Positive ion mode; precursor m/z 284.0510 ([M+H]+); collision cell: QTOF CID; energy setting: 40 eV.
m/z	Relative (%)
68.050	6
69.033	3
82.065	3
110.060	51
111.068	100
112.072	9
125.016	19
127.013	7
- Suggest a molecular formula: C13H14ClNO2S
- Can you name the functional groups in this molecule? benzene ring, aryl chloride
- Record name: 2-{[(4-chlorophenyl)methanesulfinyl]methyl}-4,5-dimethyl-1,3-oxazole
- Proposed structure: Cc1nc(CS(=O)Cc2ccc(Cl)cc2)oc1C
